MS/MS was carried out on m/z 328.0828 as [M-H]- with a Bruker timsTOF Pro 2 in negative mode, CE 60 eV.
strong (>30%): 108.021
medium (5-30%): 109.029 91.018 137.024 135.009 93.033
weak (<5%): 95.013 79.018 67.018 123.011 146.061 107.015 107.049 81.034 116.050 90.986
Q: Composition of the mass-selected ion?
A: C17H14NO6-
Q: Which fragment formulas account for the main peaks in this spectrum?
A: 137.024 C7H5O3-, 135.009 C7H3O3-, 109.029 C6H5O2-, 108.021 C6H4O2-, 91.018 C6H3O-
Q: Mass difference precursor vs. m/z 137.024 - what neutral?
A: C10H9NO3
Q: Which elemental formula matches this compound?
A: C17H15NO6
Q: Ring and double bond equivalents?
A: 11
Q: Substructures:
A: carboxylic acid, amide, benzene ring
Q: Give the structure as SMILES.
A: O=C(O)c1ccc(C(=O)NCCOc2ccc3c(c2)OCO3)cc1
Q: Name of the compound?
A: 4-{[2-(1,3-dioxaindan-5-yloxy)ethyl]carbamoyl}benzoic acid
